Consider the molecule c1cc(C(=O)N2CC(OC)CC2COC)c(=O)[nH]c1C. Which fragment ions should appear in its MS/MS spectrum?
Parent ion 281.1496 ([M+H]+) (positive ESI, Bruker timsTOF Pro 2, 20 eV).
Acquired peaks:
146.1183 (100, C7H16NO2+), 136.0404 (99, C7H6NO2+), 281.1502 (56, C14H21N2O4+), 249.1242 (15, C13H17N2O3+), 114.0921 (13, C6H12NO+), 209.0926 (6, C10H13N2O3+)
Ion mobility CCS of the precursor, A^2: 163.0
